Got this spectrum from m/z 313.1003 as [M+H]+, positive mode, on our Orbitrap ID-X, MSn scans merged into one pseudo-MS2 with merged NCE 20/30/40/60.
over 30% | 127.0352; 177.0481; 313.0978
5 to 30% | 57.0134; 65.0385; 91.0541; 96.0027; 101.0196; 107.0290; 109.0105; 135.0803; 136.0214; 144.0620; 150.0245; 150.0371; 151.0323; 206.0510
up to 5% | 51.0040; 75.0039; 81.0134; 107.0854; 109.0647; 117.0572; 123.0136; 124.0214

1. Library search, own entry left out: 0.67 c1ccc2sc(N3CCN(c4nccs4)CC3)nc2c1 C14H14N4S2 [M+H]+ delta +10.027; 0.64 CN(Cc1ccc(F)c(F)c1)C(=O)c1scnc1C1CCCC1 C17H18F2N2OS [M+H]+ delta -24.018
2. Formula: C17H16N2O2S
3. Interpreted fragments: 177.0481 C9H9N2S+, 151.0323 C7H7N2S+, 150.0245 C7H6N2S+, 135.0803 C9H11O+, 91.0541 C7H7+
4. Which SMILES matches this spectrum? Cc1ccccc1OC(C)C(=O)Nc1nc2ccccc2s1
